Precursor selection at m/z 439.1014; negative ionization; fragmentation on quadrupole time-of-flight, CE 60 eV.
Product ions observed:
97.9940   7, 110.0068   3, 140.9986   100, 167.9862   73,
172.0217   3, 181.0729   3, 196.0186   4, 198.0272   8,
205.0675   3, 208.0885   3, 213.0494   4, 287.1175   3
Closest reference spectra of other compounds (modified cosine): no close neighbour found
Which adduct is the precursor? [M-H]-
Candidate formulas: C16H29Cl2F2O5P (-2.5 ppm), C22H21ClN4O2S (+3.0 ppm), C19H24F4O3S2 (-3.7 ppm), C17H19ClF2N8S (-5.3 ppm), C22H26ClFO2S2 (+9.1 ppm); 310 CHNOPSFCl formulas within 10 ppm
So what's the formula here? C22H21ClN4O2S
Top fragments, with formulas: 213.0494 C12H9N2S-; 167.9862 C7H3ClNO2-
IHD? 14
Inferred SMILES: COc1ccc(Cl)cc1NC(=O)CN(C)Cc1c(-c2ccccc2)nc2sccn12
